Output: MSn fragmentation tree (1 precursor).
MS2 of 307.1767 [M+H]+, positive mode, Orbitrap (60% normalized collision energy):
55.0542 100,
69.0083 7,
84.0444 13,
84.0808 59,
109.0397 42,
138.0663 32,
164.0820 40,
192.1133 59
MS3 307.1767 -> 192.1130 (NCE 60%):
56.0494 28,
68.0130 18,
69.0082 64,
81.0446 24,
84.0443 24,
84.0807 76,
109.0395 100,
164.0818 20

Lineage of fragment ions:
C15H23N4O3+ -(C5H9NO2)-> C10H14N3O+
Which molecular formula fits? C15H22N4O3. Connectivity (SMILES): C1(COC(=O)NC2CCCN(c3nc(C)cc(=O)[nH]3)C2)CC1.
